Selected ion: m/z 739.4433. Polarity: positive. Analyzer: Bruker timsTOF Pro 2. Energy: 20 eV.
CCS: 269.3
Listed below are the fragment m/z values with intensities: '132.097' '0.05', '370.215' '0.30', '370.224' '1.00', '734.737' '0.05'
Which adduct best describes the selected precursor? [2M+H]+. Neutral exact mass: 369.2165. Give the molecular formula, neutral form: C20H27N5O2.
